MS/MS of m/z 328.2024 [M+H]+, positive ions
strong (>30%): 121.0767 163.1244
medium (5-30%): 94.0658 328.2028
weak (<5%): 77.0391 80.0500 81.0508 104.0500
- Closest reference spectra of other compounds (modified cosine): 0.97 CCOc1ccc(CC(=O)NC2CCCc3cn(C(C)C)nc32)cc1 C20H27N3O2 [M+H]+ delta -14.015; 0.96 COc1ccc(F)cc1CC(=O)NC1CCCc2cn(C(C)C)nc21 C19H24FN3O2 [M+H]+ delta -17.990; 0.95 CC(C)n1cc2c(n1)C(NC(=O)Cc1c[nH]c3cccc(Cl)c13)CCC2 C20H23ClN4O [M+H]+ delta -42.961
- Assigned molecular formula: C19H25N3O2
- Top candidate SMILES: COc1ccc(CC(=O)NC2CCCc3cn(C(C)C)nc32)cc1
- MS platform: Bruker timsTOF Pro 2
- Which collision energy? 20/40/60 eV combined
- CCS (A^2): 182.8
